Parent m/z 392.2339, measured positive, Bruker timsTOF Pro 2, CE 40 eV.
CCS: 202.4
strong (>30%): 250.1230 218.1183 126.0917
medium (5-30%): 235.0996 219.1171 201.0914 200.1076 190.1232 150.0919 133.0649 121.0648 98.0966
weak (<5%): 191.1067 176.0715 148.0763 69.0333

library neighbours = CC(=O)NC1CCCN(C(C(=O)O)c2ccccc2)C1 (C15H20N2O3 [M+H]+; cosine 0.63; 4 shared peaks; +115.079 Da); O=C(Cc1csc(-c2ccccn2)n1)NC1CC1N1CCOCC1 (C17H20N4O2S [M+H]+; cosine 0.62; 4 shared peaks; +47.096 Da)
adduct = [M+H]+
candidate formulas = C24H29N3O2 (+1.7 ppm), C17H34FN5S2 (+6.8 ppm), C18H34ClN3O4 (+7.3 ppm), C20H25N9 (+8.5 ppm); 45 CHNOPSFCl formulas within 10 ppm
formula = C24H29N3O2
precursor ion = C24H30N3O2+
fragments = 250.1230 C17H16NO+; 218.1183 C13H16NO2+; 200.1076 C13H14NO+; 150.0919 C9H12NO+; 126.0917 C7H12NO+
groups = amide, methoxy, secondary amine, benzene ring, indole, pyrrolidine
smiles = c1(OC)ccc(C(CNC(=O)C2CCNC2CC)c2c[nH]c3ccccc23)cc1
name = 2-ethyl-N-[2-(1H-indol-3-yl)-2-(4-methoxyphenyl)ethyl]pyrrolidine-3-carboxamide
